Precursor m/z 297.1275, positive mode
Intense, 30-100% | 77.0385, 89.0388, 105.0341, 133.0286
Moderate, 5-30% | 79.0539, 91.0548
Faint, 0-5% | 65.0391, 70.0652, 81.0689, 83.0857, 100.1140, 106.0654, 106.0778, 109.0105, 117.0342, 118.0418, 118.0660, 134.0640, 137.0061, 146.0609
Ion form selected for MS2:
[M+H]+
What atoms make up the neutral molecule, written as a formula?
C14H20N2O3S
What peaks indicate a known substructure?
77.0385 = phenyl
Unsaturation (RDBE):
6
Assigned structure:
CCCCC(CN)NS(=O)(=O)c1cc2ccccc2o1
Which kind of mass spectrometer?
Bruker timsTOF Pro 2
Collision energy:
60 eV
Collision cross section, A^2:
173.4
